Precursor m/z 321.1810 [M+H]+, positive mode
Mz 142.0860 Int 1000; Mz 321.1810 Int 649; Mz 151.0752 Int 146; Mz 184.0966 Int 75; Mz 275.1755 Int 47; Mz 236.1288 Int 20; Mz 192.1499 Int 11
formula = C17H24N2O4
fragments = 275.1755 C16H23N2O2+; 184.0966 C9H14NO3+; 151.0752 C9H11O2+; 142.0860 C7H12NO2+
neutral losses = CH2O2 (formic acid (or H2O + CO)) to 275.1755
rdbe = 7
smiles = CCOc1ccc(NC(=O)CC(C(=O)O)N2CCCCC2)cc1
instrument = Orbitrap ID-X
collision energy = 20% (normalized)
